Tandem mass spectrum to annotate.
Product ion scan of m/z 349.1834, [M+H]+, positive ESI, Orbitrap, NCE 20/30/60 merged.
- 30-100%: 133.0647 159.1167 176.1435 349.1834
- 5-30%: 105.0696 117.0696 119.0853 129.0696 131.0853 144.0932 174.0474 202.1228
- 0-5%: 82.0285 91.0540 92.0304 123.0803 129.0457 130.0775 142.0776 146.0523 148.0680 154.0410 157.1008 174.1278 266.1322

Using [M+H]+, the arithmetic 349.1834 - 1.0073 gives 348.1761 Da for M.
We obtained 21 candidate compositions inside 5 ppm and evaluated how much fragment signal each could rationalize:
C18H22F2N4O -0.1 ppm, 99%
C20H26ClFN2 -2.1 ppm, 95%
C13H20N10O2 -2.7 ppm, 96%
C15H23F3N4O2 -3.4 ppm, 92%
Result: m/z 148.0680 explained (C5H8F2N3+, C18H22F2N4O); not explained (C13H20N10O2).
The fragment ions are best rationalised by C18H22F2N4O (delta -0.1 ppm, RDBE 9).
Interpretation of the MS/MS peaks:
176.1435 C12H18N+, loss of C6H5F2N3O
174.0474 C6H6F2N3O+, loss of C12H17N
159.1167 C12H15+, loss of C6H8F2N4O
131.0853 C10H11+, loss of C8H12F2N4O
129.0696 C10H9+, loss of C8H14F2N4O
119.0853 C9H11+, loss of C9H12F2N4O
105.0696 C8H9+, loss of C10H14F2N4O
Fragment-to-structure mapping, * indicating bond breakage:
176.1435 *N1CCC(c2cc(C)cc(C)c2)C1
174.0474 *C(=O)Nc1cnn(CC(F)F)c1
159.1167 *CCC(C*)c1cc(C)cc(C)c1
119.0853 *C(*)c1cc(C)cc(C)c1
Formula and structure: C18H22F2N4O; Cc1cc(C)cc(C2CCN(C(=O)Nc3cnn(CC(F)F)c3)C2)c1
